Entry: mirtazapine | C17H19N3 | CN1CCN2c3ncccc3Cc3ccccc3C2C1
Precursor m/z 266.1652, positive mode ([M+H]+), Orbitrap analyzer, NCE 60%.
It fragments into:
over 30%	195.0916
5 to 30%	72.0808 194.0839
up to 5%	115.0544 168.0809 180.0809 209.1074
